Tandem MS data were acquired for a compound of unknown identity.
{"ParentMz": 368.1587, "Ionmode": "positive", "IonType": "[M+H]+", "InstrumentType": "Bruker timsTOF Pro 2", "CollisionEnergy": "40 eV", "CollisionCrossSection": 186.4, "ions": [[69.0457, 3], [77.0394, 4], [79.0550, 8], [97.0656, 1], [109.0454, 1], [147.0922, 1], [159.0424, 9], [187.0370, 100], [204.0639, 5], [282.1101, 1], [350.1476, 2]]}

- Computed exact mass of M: 367.1508
- The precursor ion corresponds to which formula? C18H21F3N3O2+
- Assigned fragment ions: 204.0639 C9H9F3NO+; 187.0370 C9H6F3O+; 159.0424 C8H6F3+
- What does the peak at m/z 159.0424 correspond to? C8H6F3+
- The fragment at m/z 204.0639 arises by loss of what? C9H12N2O
- Which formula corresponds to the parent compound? C18H20F3N3O2
- From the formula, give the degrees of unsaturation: 9
- Functional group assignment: amide; alcohol; benzene ring; pyrazole; trifluoromethyl
- Name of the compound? rac-N-[(1R,2R)-2-hydroxy-4-[(1H-pyrazol-1-yl)methyl]cyclopentyl]-4-methyl-3-(trifluoromethyl)benzamide
- SMILES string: Cc1ccc(C(=O)NC2CC(Cn3cccn3)CC2O)cc1C(F)(F)F
